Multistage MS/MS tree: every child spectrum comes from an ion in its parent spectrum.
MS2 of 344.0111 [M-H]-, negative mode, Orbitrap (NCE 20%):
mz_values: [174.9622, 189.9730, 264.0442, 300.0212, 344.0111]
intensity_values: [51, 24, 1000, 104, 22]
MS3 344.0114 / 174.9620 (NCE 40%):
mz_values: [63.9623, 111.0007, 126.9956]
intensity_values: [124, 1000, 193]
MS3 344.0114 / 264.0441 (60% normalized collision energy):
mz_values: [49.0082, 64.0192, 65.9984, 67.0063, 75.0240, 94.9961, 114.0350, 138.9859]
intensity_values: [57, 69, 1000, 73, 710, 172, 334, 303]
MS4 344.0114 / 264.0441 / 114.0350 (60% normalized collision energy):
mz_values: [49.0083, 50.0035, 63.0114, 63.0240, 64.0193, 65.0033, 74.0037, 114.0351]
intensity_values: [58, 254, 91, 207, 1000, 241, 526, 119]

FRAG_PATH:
C12H11ClN3O5S-, minus C6H7N3O3 gives C6H4ClO2S-
C12H11ClN3O5S-, minus CHClO2 gives C11H10N3O3S-
Q: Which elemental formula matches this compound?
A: C12H12ClN3O5S
Q: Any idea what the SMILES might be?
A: COc1cc(NS(=O)(=O)c2ccc(C(=O)O)c(Cl)c2)nn1C
